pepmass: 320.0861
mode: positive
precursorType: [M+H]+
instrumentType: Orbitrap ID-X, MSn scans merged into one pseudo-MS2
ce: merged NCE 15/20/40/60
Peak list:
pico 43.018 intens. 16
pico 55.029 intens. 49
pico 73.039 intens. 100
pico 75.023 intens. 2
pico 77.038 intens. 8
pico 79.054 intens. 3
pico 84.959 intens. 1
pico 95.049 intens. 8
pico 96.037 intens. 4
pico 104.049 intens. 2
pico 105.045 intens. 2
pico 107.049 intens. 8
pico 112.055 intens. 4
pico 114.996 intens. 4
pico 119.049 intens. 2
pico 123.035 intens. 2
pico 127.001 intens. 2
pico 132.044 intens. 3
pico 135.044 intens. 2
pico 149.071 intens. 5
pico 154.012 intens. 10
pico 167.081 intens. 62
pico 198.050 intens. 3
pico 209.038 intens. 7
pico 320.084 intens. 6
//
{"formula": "C15H14FN3O2S", "groups": "amide, aniline nitrogen, benzene ring, aryl fluoride", "smiles": "O=C(COc1ccccc1)NNC(=S)Nc1ccc(F)cc1"}
